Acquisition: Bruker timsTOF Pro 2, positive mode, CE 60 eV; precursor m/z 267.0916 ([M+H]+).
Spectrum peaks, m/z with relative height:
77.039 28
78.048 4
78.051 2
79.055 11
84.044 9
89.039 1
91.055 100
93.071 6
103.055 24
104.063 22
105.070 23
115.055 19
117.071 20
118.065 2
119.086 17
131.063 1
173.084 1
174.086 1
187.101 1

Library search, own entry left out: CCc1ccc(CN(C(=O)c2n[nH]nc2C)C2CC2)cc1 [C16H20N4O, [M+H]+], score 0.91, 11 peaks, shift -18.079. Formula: C11H14N4O2S. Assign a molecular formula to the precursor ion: C11H15N4O2S+. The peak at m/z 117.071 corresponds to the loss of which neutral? C2H6N4O2S. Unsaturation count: 7. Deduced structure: Cc1cc(C)c(S(=O)(=O)Nc2ncn[nH]2)c(C)c1. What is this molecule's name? 2,4,6-trimethyl-N-(1H-1,2,4-triazol-3-yl)benzene-1-sulfonamide.
